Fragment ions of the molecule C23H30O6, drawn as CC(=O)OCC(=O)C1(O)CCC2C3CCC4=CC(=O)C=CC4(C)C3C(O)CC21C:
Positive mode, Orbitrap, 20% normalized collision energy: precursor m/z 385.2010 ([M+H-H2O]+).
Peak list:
mz, abundance
43.0180, 13
101.0237, 28
121.0654, 17
135.0812, 22
147.0812, 100
171.0814, 32
173.0970, 29
223.1131, 30
237.1292, 27
239.1440, 22
265.1602, 23
279.1760, 22
289.1607, 47
307.1715, 42
325.1821, 18
385.2034, 39
